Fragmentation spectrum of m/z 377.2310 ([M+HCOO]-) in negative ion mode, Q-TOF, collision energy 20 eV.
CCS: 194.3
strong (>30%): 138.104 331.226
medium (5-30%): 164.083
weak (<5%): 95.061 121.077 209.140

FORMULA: C17H28N6O
SMILES: O=C(NCc1c(CC)nn(C)c1CC)NC(C)Cc1cc(C)[nH]n1
